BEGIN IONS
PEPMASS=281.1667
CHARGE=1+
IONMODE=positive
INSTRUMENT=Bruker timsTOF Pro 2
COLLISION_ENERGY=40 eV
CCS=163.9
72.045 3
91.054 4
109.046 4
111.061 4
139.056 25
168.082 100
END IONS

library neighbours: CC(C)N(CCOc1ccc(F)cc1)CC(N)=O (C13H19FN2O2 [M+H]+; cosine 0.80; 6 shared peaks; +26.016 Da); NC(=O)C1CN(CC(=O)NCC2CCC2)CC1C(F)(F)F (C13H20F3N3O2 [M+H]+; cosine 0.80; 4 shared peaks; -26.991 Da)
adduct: [M+H]+
candidate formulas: C17H25ClO (+0.1 ppm), C15H21FN2O2 (+2.6 ppm), C12H25FN2O2S (-9.5 ppm); 13 CHNOPSFCl formulas within 10 ppm
formula: C15H21FN2O2
fragments: 168.082 C9H11FNO+, 139.056 C8H8FO+, 111.061 C7H8F+, 109.046 C7H6F+, 91.054 C7H7+, 72.045 C3H6NO+
smiles: c1ccc(F)c(OCCN(CC(N)=O)C2CCCC2)c1
